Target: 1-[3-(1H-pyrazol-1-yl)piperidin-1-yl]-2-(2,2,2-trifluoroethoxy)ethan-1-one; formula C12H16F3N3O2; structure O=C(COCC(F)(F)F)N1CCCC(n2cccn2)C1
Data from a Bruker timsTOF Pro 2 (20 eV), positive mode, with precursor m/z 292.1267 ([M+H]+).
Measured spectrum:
> 30 %: m/z 224.0898, 292.1270
5–30 %: m/z 84.0814, 196.0952
Collision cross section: 155.0
